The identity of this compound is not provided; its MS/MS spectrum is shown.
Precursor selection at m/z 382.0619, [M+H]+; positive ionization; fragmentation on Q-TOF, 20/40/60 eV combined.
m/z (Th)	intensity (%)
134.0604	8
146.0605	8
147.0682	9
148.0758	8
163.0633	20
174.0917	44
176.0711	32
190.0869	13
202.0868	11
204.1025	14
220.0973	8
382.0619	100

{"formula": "C18H17Cl2NO4", "smiles": "O=C1CCc2ccc(OCC(O)COc3c(Cl)cccc3Cl)cc2N1", "name": "7-[3-(2,6-dichlorophenoxy)-2-hydroxypropoxy]-1,2,3,4-tetrahydroquinolin-2-one"}
